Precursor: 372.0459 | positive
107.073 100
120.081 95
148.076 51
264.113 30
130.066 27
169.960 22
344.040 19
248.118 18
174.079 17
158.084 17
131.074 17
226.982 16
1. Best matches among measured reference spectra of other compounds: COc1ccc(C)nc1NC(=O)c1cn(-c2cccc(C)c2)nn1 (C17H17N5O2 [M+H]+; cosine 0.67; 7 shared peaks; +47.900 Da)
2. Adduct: [M+H]+
3. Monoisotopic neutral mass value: 371.0382
4. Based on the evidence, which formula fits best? C16H14BrN5O
5. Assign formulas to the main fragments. 174.079 C8H8N5+, 169.960 C6H5BrN+
6. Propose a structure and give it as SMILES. Cc1cccc(-n2cc(C(=O)Nc3ccc(Br)c(C)n3)nn2)c1
7. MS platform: Bruker timsTOF Pro 2
8. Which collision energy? 40 eV
9. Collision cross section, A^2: 183.2
